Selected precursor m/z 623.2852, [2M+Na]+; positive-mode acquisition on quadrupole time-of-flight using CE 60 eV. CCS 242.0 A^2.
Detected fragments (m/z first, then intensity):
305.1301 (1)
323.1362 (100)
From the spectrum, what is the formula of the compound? C17H20N2O3. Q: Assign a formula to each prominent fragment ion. 323.1362 C17H20N2NaO3+.
